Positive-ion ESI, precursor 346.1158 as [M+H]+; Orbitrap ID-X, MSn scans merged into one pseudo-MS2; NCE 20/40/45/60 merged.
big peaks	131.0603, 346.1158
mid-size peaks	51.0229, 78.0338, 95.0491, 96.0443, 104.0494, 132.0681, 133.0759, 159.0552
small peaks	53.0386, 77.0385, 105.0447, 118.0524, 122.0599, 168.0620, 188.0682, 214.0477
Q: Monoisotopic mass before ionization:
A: 345.1089
Q: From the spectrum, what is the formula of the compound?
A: C18H14F3N3O
Q: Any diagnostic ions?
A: 77.0385 = phenyl
Q: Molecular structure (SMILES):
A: O=C(Cc1c[nH]c2ncccc12)N1CCc2c1cccc2C(F)(F)F
